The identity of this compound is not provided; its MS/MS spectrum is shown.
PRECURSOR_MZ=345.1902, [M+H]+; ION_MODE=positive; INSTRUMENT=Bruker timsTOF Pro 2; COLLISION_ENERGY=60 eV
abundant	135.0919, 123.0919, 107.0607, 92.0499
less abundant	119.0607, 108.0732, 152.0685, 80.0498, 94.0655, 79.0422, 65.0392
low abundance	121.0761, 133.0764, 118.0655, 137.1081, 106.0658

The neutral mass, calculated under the [M+H]+ assumption, is 345.1902 - 1.0073 = 344.1829 Da.
Of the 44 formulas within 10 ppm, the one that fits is C16H23F3N4O (+1.5 ppm, RDBE 6).
Fragment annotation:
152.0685 C6H9F3N+, loss of C10H15N3O
135.0919 C8H11N2+, loss of C8H13F3N2O
123.0919 C7H11N2+, loss of C9H13F3N2O
121.0761 C7H9N2+, loss of C9H15F3N2O
119.0607 C7H7N2+, loss of C9H17F3N2O
107.0607 C6H7N2+, loss of C10H17F3N2O
94.0655 C6H8N+, loss of C10H16F3N3O
92.0499 C6H6N+, loss of C10H18F3N3O
80.0498 C5H6N+, loss of C11H18F3N3O
The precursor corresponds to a C16H23F3N4O species with structure FC(F)(F)C1CCC(NCc2cnccc2N(C)C)CN1C(C)=O.
